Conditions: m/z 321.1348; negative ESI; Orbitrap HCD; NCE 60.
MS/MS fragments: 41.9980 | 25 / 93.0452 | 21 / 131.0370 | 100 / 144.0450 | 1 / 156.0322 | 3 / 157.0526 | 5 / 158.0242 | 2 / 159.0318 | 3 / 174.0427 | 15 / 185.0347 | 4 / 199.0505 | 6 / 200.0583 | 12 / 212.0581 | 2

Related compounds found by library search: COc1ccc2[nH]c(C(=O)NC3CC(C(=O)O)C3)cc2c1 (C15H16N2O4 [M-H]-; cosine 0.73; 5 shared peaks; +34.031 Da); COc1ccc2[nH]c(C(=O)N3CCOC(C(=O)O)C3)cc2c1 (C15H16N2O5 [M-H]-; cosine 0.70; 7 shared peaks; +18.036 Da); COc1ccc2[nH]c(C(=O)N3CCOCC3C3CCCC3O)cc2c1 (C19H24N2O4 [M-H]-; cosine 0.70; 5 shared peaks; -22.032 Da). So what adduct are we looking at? [M-H]-. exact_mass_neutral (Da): 322.1430. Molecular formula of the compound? C18H18N4O2. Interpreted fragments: 174.0427 C9H6N2O2-, 93.0452 C5H5N2-, 41.9980 CNO-. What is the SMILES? N(C(=O)c1cc2ccc(OC)cc2[nH]1)C1CN(c2ccccn2)C1.
